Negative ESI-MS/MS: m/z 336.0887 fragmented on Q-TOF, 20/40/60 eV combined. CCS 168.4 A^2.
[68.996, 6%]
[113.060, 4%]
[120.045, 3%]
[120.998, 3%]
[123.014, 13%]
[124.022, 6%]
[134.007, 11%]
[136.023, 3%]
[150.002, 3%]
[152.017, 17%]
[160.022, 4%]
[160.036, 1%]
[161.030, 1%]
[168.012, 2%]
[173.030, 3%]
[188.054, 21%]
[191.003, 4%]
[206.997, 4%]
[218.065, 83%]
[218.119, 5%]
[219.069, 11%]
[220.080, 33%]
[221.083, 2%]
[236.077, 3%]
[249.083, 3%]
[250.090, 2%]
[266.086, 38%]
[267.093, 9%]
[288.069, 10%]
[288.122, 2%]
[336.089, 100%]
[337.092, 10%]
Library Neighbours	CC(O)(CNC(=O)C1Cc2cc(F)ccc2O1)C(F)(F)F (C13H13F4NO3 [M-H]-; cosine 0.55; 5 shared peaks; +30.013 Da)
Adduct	[M-H]-
Candidate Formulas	C14H18F3NO3S (+0.1 ppm), C8H19F3N5O2PS (+3.1 ppm), C17H17F2NO2S (+3.5 ppm); 77 CHNOPSFCl formulas within 10 ppm
Formula	C14H18F3NO3S
Fragments	288.069 C13H13F3NOS-, 266.086 C13H16NO3S-, 220.080 C12H14NOS-, 218.065 C12H12NOS-, 188.054 C11H10NS-, 152.017 C7H6NOS-, 123.014 C6H5NS-, 68.996 CF3-
Rdbe	5
Smiles	O=S(c1ccccc1NCC1(CO)CCOCC1)C(F)(F)F
